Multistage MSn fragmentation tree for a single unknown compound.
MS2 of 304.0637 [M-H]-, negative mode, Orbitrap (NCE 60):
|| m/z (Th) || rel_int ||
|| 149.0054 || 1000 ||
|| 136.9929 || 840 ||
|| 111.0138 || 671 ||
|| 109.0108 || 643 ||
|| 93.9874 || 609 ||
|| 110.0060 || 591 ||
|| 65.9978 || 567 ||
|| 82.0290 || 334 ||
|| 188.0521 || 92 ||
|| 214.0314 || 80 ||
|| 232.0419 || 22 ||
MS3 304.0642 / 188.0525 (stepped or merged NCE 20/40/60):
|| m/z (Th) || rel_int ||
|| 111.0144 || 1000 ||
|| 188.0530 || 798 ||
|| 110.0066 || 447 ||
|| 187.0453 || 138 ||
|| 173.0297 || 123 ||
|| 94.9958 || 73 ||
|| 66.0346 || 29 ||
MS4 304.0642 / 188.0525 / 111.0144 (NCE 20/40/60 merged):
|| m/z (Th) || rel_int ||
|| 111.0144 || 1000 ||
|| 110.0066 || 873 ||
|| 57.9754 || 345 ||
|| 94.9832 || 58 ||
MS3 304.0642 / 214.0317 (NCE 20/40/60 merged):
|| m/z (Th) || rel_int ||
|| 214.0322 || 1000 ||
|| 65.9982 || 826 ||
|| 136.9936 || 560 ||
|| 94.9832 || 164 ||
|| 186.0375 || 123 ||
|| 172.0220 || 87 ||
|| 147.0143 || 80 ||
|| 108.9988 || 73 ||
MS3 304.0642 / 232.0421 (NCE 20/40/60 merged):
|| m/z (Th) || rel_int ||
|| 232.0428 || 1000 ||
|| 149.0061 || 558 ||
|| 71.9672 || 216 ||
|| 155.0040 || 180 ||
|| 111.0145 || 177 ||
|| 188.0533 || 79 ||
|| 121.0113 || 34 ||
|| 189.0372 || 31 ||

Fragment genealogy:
C15H14NO4S-, minus C4H4O4 gives C11H10NS-, minus C6H5 gives C5H5NS-
C15H14NO4S-, minus C3H6O3 gives C12H8NOS-
- Best-fit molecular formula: C15H15NO4S
- Structure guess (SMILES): CCOC(=O)c1c(C)[nH]c(=O)c(Sc2ccccc2)c1O
